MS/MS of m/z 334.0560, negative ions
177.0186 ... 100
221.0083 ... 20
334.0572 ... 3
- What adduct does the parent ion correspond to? [M-H]-
- Possible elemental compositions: C16H14FNO4S (+1.5 ppm), C10H18N5O2PS2 (-2.0 ppm), C11H12ClF6N3 (+2.6 ppm), C10H15FN5O3PS (+4.6 ppm), C10H16F3NO6S (-5.3 ppm); 87 CHNOPSFCl formulas within 10 ppm
- Molecular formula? C16H14FNO4S
- What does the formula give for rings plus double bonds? 10
- Molecular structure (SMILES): O=C(O)C1COCCN1C(=O)c1ccc(-c2ccc(F)cc2)s1
- Known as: 4-[5-(4-fluorophenyl)thiophene-2-carbonyl]morpholine-3-carboxylic acid
- Which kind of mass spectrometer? Bruker timsTOF Pro 2
- CE: 20/40/60 eV combined
- CCS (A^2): 181.4
